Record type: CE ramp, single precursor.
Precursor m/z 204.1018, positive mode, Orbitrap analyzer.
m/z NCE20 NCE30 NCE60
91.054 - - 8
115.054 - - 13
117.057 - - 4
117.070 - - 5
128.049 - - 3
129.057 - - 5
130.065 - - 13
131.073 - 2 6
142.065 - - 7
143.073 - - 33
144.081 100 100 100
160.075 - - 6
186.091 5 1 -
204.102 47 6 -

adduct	[M+H]+
fragments	144.081 C10H10N+; 143.073 C10H9N+; 130.065 C9H8N+; 115.054 C9H7+
formula	C12H13NO2
smiles	Cc1ccc2c(ccn2CCC(=O)O)c1
